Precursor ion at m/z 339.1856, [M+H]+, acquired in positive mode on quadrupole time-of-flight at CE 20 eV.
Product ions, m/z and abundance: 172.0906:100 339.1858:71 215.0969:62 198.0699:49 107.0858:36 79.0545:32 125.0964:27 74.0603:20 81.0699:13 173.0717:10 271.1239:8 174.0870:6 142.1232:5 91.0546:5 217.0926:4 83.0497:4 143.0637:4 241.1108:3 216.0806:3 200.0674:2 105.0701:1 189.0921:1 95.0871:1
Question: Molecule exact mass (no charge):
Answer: 338.1776
Question: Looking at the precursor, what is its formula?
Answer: C16H27N4O2S+
Question: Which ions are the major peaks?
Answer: 215.0969 C8H15N4OS+; 198.0699 C8H12N3OS+; 172.0906 C7H14N3S+; 125.0964 C8H13O+; 107.0858 C8H11+; 81.0699 C6H9+; 79.0545 C6H7+; 74.0603 C3H8NO+
Question: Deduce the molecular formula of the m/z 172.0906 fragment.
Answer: C7H14N3S+
Question: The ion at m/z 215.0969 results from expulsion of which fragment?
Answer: C8H12O
Question: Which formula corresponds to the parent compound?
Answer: C16H26N4O2S
Question: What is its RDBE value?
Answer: 6
Question: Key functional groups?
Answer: urea
Question: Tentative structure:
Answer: CC(C)(C)c1nnc(CNC(=O)NC2CCOC(C3CC3)C2)s1
